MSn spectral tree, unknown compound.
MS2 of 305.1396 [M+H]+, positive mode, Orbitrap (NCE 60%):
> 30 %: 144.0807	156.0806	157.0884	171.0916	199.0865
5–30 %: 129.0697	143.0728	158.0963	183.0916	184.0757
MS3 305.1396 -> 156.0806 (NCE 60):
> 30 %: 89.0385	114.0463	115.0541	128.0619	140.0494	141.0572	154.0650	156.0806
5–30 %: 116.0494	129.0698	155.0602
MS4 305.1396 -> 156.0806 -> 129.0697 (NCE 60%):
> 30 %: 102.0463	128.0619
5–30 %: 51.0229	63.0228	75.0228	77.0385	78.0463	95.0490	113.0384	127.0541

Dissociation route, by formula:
C18H17N4O+ -(C7H7N3O)-> C11H10N+ -(CHN)-> C10H9+
1. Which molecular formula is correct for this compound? C18H16N4O
2. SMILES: Cc1ccc2nc(C)c(C(=O)NN=Cc3cccnc3)cc2c1
